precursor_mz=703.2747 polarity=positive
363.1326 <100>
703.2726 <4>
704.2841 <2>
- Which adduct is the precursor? [2M+Na]+
- What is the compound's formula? C19H20N2O4
- Peak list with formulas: 363.1326 C19H20N2NaO4+
- What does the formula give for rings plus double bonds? 11
- MS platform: Bruker timsTOF Pro 2
- Energy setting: 20 eV
- Collision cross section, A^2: 257.2
